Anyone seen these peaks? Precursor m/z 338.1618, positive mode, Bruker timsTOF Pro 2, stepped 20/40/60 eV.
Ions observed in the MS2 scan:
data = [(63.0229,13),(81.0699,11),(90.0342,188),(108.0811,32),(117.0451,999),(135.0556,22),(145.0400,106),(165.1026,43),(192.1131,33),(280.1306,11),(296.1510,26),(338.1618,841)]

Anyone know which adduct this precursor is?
[M+H]+
What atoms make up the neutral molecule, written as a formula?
C18H19N5O2
What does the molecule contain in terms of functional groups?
amide; nitrile; pyridine; pyrrolidine
Enter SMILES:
Cc1nnc(C23CCCC2CN(C(=O)c2ncc(C#N)cc2C)C3)o1
